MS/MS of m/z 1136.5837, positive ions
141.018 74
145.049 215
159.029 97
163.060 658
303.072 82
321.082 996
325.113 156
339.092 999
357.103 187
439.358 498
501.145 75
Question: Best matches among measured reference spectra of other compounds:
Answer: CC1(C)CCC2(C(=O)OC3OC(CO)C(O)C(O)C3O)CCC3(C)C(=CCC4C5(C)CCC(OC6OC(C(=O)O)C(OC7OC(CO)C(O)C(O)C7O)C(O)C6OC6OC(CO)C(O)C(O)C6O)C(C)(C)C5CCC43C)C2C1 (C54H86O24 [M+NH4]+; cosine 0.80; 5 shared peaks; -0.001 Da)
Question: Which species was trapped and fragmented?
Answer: [M+NH4]+
Question: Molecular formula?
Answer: C54H86O24
Question: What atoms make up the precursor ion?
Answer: C54H90NO24+
Question: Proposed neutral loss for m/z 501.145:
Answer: C36H61NO8
Question: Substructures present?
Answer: carboxylic acid; ester; alcohol; glycoside
Question: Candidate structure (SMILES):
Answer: CC1(C)CCC2(C(=O)OC3OC(CO)C(O)C(O)C3O)CCC3(C)C(=CCC4C5(C)CCC(OC6OC(C(=O)O)C(OC7OC(CO)C(O)C(O)C7O)C(OC7OC(CO)C(O)C(O)C7O)C6O)C(C)(C)C5CCC43C)C2C1
Question: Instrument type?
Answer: Orbitrap ID-X
Question: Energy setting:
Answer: NCE 15%
